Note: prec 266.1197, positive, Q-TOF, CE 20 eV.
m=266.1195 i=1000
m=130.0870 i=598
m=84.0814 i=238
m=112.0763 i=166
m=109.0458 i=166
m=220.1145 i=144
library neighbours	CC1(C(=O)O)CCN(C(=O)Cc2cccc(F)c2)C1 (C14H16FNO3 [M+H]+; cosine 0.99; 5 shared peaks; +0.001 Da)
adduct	[M+H]+
formula	C14H16FNO3
precursor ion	C14H17FNO3+
fragments	130.0870 C6H12NO2+; 112.0763 C6H10NO+; 84.0814 C5H10N+
groups	carboxylic acid; amide; benzene ring; pyrrolidine; aryl fluoride
smiles	CC1(C(=O)O)CCN(C(=O)Cc2ccc(F)cc2)C1
